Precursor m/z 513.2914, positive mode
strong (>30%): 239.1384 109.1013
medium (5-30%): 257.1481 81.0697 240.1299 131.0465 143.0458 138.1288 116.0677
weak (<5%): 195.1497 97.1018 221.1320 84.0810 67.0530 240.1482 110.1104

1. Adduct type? [2M+H]+
2. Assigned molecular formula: C12H20N2O4
3. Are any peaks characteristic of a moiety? 84.0810 = tetrahydropyridinium (piperidine type)
4. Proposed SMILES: CCCC1(O)CCN(C(=O)C2COC(=O)N2)CC1
5. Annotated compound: 4-(4-hydroxy-4-propylpiperidine-1-carbonyl)-1,3-oxazolidin-2-one
6. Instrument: Bruker timsTOF Pro 2
7. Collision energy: 40 eV
8. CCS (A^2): 220.7
